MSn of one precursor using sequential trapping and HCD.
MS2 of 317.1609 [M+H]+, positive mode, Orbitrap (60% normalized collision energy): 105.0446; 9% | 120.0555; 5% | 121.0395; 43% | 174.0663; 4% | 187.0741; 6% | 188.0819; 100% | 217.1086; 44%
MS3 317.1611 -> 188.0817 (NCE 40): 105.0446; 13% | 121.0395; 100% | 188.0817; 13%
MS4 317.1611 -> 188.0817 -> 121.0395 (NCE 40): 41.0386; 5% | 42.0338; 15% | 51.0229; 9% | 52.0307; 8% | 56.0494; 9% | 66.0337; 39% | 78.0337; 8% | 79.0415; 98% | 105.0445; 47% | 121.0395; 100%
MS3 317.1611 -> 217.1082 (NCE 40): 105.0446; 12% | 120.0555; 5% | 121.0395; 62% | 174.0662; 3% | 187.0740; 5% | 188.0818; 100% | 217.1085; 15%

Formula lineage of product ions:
C16H21N4O3+ -(C6H11NO2)-> C10H10N3O+ -(C4H5N)-> C6H5N2O+
C16H21N4O3+ -(C5H8O2)-> C11H13N4O+
FORMULA: C16H20N4O3
SMILES: CC(C)(C)OC(=O)N1CC(Cc2nc(-c3ccncc3)no2)C1
